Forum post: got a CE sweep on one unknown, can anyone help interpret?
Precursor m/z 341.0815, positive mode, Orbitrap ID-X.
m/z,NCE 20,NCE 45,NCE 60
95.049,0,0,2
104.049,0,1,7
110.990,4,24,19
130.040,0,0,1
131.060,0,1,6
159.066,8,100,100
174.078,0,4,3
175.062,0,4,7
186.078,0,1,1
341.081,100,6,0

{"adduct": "[M+H]+", "fragments": "110.990 C5H3OS+", "formula": "C15H12N6O2S", "smiles": "Cn1nnc2ccc(-c3noc(CNC(=O)c4cccs4)n3)cc21"}
